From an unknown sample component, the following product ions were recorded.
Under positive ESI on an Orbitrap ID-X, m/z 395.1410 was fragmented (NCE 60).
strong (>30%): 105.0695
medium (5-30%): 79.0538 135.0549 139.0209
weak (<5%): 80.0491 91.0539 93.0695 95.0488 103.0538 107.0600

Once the [M+H]+ adduct is accounted for, M = 395.1410 - 1.0073 = 394.1337 Da.
Of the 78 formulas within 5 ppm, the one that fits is C22H22N2O3S (-3.5 ppm, RDBE 13).
Sub-formulas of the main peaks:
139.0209 C7H7OS+, loss of C15H16N2O2
135.0549 C7H7N2O+, loss of C15H16O2S
107.0600 C6H7N2+, loss of C16H16O3S
105.0695 C8H9+, loss of C14H14N2O3S
103.0538 C8H7+, loss of C14H16N2O3S
95.0488 C6H7O+, loss of C16H16N2O2S
79.0538 C6H7+, loss of C16H16N2O3S
Fragment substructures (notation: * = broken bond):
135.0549 *NN=Cc1cccc(O*)c1
105.0695 *Cc1ccc(C)cc1
103.0538 *Cc1ccc(C)cc1
95.0488 *Oc1cccc(*)c1
Pretty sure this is Cc1ccc(COc2cccc(C=NNS(=O)(=O)c3ccc(C)cc3)c2)cc1 - formula checks out as C22H22N2O3S.
